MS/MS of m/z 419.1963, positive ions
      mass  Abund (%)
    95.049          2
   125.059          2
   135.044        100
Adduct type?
[M+H]+
Monoisotopic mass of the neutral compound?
418.1893
Which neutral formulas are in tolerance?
C25H26N2O4 (-0.6 ppm), C11H31N8O5PS (+3.5 ppm), C12H32Cl2N10S (-4.5 ppm); 68 CHNOPSFCl formulas within 5 ppm
Anyone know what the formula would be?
C25H26N2O4
Are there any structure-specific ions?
135.044 = methylenedioxybenzyl or methoxybenzoyl
Please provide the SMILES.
CCOc1ccc(NC(=O)C(Cc2ccccc2)NC(=O)c2ccc(OC)cc2)cc1
Instrument:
Orbitrap ID-X
Energy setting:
60% (normalized)
